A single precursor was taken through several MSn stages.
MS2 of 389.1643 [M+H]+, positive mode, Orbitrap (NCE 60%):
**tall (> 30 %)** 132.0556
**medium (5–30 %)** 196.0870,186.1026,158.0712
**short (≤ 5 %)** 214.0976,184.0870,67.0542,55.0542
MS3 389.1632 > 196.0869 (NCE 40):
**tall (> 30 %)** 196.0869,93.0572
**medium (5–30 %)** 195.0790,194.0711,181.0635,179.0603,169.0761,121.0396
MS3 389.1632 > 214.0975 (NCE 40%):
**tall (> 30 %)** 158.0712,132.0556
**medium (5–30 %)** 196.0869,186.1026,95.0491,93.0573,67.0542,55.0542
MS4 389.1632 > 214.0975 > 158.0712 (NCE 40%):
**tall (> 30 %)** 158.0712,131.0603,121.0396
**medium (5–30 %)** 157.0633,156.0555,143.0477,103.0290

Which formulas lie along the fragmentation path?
C19H25N4O3S+ -(C7H15NO3S)-> C12H10N3+
C19H25N4O3S+ -(C7H13NO2S)-> C12H12N3O+ -(C3H4O)-> C9H8N3+
Q: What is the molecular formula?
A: C19H24N4O3S
Q: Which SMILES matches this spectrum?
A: N#Cc1ccc(N2CCC(C(=O)N(C3CC3)C3CCS(=O)(=O)C3)CC2)nc1
